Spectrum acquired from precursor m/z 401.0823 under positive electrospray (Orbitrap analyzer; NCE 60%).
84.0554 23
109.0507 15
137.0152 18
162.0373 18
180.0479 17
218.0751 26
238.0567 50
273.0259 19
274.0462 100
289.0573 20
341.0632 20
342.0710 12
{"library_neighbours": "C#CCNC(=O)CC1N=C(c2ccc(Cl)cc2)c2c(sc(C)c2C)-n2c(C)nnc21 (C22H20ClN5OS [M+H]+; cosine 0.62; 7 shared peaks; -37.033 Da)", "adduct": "[M+H]+", "candidate_formulas": "C13H24ClF3O4S2 (-1.6 ppm), C12H19ClF5N2O3P (+2.1 ppm), C19H17ClN4O2S (-2.6 ppm), C19H14ClF5N2 (-3.9 ppm); 116 CHNOPSFCl formulas within 5 ppm", "formula": "C19H17ClN4O2S", "precursor_ion": "C19H18ClN4O2S+", "smiles": "C1(c2ccc(Cl)cc2)=NC(CC(=O)O)c2nnc(C)n2-c2sc(C)c(C)c21"}
